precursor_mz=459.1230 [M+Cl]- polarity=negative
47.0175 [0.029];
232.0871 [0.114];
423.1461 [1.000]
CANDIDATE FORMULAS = C25H20N4O3 (+0.1 ppm), C13H23F2N8O4P (-2.8 ppm), C22H26F2O4S (+3.8 ppm); 99 CHNOPSFCl formulas within 5 ppm
FORMULA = C25H20N4O3
FRAGMENTS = 423.1461 C25H19N4O3-, 232.0871 C15H10N3-
NEUTRAL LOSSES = ClH (hydrogen chloride) to 423.1461
SMILES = C(=O)(Nc1cccc(C(=O)OCC)c1)c1cnc(-c2ccccc2)nc1-c1ccncc1
NAME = ETHYL 3-[2-PHENYL-4-(PYRIDIN-4-YL)PYRIMIDINE-5-AMIDO]BENZOATE
INSTRUMENT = Orbitrap ID-X
COLLISION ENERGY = NCE 20%
